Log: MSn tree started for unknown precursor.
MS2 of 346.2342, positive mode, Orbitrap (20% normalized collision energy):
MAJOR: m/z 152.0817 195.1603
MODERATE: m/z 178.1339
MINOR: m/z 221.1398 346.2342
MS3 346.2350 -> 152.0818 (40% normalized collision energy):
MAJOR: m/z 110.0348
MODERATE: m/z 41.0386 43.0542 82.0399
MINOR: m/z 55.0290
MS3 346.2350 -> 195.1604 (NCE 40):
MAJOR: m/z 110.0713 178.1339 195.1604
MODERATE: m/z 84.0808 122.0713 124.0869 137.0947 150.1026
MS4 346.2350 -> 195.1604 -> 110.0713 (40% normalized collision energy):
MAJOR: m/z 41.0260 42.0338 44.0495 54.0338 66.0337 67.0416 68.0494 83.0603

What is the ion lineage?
C17H28N7O+ -(C10H18N4)-> C7H10N3O+
C17H28N7O+ -(C7H9N3O)-> C10H19N4+ -(C5H11N)-> C5H8N3+
What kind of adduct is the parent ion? [M+H]+. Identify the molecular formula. C17H27N7O. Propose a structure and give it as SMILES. C1CCC(NC(=O)Nc2ccnn2CCC)CN1c1cc(C)nn1C.
